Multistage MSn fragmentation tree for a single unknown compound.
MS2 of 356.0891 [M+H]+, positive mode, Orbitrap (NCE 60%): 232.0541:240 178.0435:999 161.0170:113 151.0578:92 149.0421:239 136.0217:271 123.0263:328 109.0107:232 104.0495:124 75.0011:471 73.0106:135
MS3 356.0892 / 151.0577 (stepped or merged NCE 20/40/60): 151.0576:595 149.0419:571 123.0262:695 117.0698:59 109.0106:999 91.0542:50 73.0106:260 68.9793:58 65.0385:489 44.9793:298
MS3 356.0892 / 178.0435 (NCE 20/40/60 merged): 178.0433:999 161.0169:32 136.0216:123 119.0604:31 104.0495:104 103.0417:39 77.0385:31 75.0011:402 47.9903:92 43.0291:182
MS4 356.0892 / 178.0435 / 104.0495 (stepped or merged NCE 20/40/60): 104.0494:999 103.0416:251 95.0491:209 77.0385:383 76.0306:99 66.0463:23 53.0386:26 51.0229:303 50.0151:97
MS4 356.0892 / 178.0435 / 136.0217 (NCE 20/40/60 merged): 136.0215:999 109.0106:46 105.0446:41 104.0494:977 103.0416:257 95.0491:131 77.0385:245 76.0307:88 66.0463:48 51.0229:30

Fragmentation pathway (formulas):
C18H18N3OS2+, minus C9H7N3OS gives C9H11S+
C18H18N3OS2+, minus C10H10OS gives C8H8N3S+, minus CH2N2 gives C7H6NS+
Formula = C18H17N3OS2
Smiles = CCC(Sc1ccccc1)C(=O)Nc1nnc(-c2ccccc2)s1
